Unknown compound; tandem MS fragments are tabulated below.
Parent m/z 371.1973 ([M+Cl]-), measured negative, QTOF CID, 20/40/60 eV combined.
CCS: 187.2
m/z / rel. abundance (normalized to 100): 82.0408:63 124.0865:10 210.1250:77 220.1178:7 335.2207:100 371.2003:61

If [M+Cl]- is correct, the neutral compound is 371.1973 - 34.9694 = 336.2279 Da.
Of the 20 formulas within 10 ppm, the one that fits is C16H28N6O2 (+1.6 ppm, RDBE 6).
Peak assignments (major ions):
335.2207 C16H27N6O2-, loss of hydrogen chloride (ClH)
210.1250 C10H16N3O2-, loss of C6H12ClN3
124.0865 C6H10N3-, loss of C10H18ClN3O2
82.0408 C3H4N3-, loss of C13H24ClN3O2
Putative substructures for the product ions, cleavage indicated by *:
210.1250 *C(=O)NCCCN1CCC(C(N)=O)CC1
124.0865 *Nc1ccnn1C(C)C
82.0408 *Nc1ccnn1*
Confirmed: C(C)(C)n1nccc1NC(=O)NCCCN1CCC(C(N)=O)CC1 (C16H28N6O2).
